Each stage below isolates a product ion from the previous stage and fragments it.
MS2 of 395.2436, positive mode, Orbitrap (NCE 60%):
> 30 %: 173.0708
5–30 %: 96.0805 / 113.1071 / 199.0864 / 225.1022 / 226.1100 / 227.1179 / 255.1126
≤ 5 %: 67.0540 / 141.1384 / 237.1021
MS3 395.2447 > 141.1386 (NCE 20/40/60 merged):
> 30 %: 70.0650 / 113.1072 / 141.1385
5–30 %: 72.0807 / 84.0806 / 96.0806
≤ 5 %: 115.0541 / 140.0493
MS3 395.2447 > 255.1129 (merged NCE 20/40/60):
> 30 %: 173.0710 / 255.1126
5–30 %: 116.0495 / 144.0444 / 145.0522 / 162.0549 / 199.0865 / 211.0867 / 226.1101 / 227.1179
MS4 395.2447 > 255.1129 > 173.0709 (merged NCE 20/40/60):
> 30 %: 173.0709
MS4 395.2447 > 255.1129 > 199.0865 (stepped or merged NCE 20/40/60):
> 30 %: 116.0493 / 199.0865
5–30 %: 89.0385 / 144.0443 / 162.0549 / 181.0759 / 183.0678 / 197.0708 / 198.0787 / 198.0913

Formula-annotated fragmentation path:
C23H31N4O2+ -(C15H14N2O2)-> C8H17N2+
C23H31N4O2+ -(C8H16N2)-> C15H15N2O2+ -(C5H6O)-> C10H9N2O+
C23H31N4O2+ -(C8H16N2)-> C15H15N2O2+ -(C3H4O)-> C12H11N2O+
1. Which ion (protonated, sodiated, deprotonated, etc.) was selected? [M+H]+
2. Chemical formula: C23H30N4O2
3. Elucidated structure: O=C(C1CCN(c2ccc3cccc(O)c3n2)CC1)N1CCC(N2CCCC2)C1
